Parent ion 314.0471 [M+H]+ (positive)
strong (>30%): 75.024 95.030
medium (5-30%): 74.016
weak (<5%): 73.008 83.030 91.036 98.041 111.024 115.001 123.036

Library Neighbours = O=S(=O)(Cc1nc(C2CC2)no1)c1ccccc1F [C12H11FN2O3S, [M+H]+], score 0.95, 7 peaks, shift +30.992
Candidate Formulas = C11H11F4NO3S (+0.8 ppm), C12H4F5N5 (+3.6 ppm), C9H16NO7PS (+4.2 ppm), C9H17ClN3O3PS (-5.9 ppm), C7H7F4N7OS (+9.4 ppm); 66 CHNOPSFCl formulas within 10 ppm
Formula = C11H11F4NO3S
Precursor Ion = C11H12F4NO3S+
Fragments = 123.036 C3H9NO2S+
Smiles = O=S(=O)(NC1(C(F)(F)F)CCOC1)c1ccccc1F
Instrument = Bruker timsTOF Pro 2
Collision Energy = 60 eV
Ccs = 151.8
